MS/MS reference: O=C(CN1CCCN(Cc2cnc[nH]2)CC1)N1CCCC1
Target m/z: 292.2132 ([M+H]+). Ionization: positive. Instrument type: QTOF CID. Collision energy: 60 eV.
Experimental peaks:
70.0656   6%; 72.0814   3%; 81.0453   100%; 82.0656   12%; 83.0606   5%; 84.0813   28%; 85.0765   5%; 95.0607   6%; 96.0812   6%; 97.0773   5%; 108.0563   2%; 109.0770   5%; 111.0923   4%; 112.1000   15%; 113.1081   32%; 136.0880   3%
Collision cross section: 169.8
